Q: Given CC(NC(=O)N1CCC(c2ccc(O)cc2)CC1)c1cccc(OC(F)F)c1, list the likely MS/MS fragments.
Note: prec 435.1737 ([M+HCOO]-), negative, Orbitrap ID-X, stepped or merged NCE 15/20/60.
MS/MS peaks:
mz:44.9977 int:100
mz:119.0496 int:5 = C8H7O-
mz:132.0573 int:5 = C9H8O-
mz:162.0561 int:3
mz:176.1073 int:72 = C11H14NO-
mz:389.1679 int:55 = C21H23F2N2O3-
